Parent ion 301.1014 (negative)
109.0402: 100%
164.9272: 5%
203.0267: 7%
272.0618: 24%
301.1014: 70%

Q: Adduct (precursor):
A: [M-H]-
Q: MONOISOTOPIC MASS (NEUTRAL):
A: 302.1089
Q: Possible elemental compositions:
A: C16H18N2O2S (-0.7 ppm), C8H20ClFN6OS (-1.7 ppm), C24H14 (-2.9 ppm), C9H15FN8OS (+4.4 ppm); 25 CHNOPSFCl formulas within 5 ppm
Q: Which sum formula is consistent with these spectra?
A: C16H18N2O2S
Q: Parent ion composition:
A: C16H17N2O2S-
Q: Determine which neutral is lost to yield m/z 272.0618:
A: C2H5
Q: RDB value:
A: 9
Q: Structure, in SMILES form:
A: C1CC1C(=O)Nc1nc(-c2ccc(OCC)cc2)c(C)s1
Q: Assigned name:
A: N-[4-(4-ethoxyphenyl)-5-methyl-1,3-thiazol-2-yl]cyclopropanecarboxamide
Q: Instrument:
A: Orbitrap ID-X
Q: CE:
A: stepped or merged NCE 20/45/60
